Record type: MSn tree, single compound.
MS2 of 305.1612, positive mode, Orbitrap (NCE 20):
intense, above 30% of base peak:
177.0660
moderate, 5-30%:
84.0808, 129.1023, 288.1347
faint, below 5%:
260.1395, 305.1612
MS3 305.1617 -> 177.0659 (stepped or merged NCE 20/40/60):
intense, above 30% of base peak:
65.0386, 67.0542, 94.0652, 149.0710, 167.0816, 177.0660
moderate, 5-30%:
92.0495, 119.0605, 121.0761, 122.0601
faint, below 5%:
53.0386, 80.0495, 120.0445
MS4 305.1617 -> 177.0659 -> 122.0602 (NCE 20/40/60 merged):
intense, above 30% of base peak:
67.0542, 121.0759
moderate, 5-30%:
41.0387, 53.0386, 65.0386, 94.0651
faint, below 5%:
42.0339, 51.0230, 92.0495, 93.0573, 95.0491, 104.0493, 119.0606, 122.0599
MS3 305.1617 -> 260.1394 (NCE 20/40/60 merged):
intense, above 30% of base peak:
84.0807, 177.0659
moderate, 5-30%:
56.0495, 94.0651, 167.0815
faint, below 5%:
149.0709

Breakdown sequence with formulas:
C15H21N4O3+ -(C6H12N2O)-> C9H9N2O2+ -(C2HNO)-> C7H8NO+
C15H21N4O3+ -(CH3NO)-> C14H18N3O2+
adduct	[M+H]+
formula	C15H20N4O3
smiles	NC(=O)C1CCCCN1C(=O)Cn1cnc2c(c1=O)CCC2
